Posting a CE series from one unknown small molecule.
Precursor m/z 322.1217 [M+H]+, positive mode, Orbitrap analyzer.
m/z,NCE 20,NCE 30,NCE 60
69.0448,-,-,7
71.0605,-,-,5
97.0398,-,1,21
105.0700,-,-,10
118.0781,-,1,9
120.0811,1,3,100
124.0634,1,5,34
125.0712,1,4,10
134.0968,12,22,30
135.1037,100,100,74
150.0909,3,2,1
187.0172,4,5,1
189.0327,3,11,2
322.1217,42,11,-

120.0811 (C8H10N+) becomes the base peak at high energy, while 135.1037 (C9H13N+) holds that role at low energy.
formula: C15H19N3O3S
smiles: Cc1cccc(N(C)S(=O)(=O)c2cnn3c2OCCC3)c1C
